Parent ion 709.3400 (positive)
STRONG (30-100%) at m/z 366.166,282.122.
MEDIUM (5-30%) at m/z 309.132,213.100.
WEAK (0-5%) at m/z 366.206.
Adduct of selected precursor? [2M+Na]+. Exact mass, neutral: 343.1757. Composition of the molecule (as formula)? C16H21N7O2. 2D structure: CC(NC(=O)N1CC2CC(C1)c1cccc(=O)n1C2)c1nnnn1C. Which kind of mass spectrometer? Bruker timsTOF Pro 2. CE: 60 eV. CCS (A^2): 249.2.
